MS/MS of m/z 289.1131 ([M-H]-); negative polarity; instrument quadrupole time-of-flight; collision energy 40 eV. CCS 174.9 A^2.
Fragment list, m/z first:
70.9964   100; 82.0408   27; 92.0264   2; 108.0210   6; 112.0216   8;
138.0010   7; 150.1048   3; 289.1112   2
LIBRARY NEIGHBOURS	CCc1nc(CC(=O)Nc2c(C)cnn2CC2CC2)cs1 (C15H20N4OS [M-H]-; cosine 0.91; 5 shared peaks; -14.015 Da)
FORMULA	C14H18N4OS
FRAGMENTS	150.1048 C8H12N3-, 138.0010 C6H4NOS-, 112.0216 C5H6NS-, 108.0210 C4H2N3O-, 82.0408 C3H4N3-
GROUPS	amide; pyrazole; thiazole
SMILES	Cc1nc(CC(=O)Nc2ccnn2C2CCCC2)cs1
